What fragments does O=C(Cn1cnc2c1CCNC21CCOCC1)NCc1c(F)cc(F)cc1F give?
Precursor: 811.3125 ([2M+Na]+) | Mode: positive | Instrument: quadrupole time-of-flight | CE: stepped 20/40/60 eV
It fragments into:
417.1509 100 C19H21F3N4NaO2+
